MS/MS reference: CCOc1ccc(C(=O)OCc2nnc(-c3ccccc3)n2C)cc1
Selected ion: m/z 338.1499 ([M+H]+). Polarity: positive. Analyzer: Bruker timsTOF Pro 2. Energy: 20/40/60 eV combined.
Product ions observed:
(77.0390,6) C6H5+
(93.0339,5) C6H5O+
(103.0545,4) C8H7+
(104.0499,2)
(118.0656,59)
(121.0288,22) C7H5O2+
(149.0603,13) C9H9O2+
(160.0876,3) C9H10N3+
(172.0875,100) C10H10N3+
(188.0822,9) C10H10N3O+
(190.0974,2) C10H12N3O+
(309.1107,3) C17H15N3O3+
(310.1176,3) C17H16N3O3+
(338.1505,71) C19H20N3O3+
